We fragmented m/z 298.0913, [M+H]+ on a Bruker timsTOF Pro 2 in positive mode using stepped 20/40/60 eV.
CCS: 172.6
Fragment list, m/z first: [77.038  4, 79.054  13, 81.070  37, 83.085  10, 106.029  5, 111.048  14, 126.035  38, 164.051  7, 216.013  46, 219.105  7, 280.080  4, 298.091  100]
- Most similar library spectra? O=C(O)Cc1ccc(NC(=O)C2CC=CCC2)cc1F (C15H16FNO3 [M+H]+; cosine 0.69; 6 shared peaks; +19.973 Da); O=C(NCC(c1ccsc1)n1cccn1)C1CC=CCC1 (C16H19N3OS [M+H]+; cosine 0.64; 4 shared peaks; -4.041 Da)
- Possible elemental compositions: C14H16FNO3S (+1.8 ppm), C10H15N7S2 (+3.3 ppm), C7H16F4N3O3P (-8.5 ppm); 38 CHNOPSFCl formulas within 10 ppm
- What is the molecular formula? C14H16FNO3S
- Write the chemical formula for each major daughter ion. 280.080 C14H15FNO2S+, 219.105 C13H14FNO+, 216.013 C8H7FNO3S+, 164.051 C9H7FNO+, 83.085 C6H11+, 81.070 C6H9+, 79.054 C6H7+, 77.038 C6H5+
- Losses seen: H2O (water) to 280.080
- Diagnostic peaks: 77.038 = phenyl
- How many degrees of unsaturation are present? 7
- functional_groups: amide; sulfone; benzene ring; aryl fluoride
- Propose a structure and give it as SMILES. CS(=O)(=O)c1ccc(NC(=O)C2CC=CCC2)cc1F
